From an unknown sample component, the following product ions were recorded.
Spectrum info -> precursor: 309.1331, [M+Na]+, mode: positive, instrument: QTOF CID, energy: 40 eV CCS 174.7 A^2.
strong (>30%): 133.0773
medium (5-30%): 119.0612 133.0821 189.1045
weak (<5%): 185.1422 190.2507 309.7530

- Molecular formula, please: C15H18N4O2
- Compound: 5-[(5-ethyl-1,2,4-oxadiazol-3-yl)methyl]-3-methyl-2,3,4,5-tetrahydro-1H-1,5-benzodiazepin-2-one
- Write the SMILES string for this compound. CCc1nc(CN2CC(C)C(=O)Nc3ccccc32)no1
